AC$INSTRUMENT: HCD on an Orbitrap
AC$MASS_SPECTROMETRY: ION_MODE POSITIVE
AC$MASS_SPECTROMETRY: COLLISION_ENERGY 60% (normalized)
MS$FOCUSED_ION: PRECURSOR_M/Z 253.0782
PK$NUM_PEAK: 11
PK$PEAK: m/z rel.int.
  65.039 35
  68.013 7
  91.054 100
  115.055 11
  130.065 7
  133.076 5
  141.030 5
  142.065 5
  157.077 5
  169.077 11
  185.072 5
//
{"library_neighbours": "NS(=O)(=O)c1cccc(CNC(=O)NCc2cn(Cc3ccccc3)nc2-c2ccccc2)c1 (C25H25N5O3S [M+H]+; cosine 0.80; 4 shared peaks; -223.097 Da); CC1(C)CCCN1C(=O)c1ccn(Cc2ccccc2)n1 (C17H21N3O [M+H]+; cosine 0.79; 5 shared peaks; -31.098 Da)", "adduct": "[M+H]+", "candidate_formulas": "C12H10F2N2O2 (-0.4 ppm), C17H13Cl (+1.4 ppm), C7H11ClF2N6 (+3.0 ppm), C9H11F3N2O3 (-5.0 ppm); 13 CHNOPSFCl formulas within 5 ppm", "formula": "C12H10F2N2O2", "smiles": "Cc1ccccc1-n1ncc(C(=O)O)c1C(F)F"}
